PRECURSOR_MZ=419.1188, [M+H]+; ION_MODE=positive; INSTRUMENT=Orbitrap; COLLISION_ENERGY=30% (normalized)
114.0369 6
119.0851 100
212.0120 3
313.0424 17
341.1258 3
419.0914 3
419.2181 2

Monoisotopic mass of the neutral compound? 418.1133. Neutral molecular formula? C19H22N4O3S2. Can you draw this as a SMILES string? Cc1ccc(C)c(Cn2nc3ccc(S(=O)(=O)N4CCSCC4)cn3c2=O)c1.
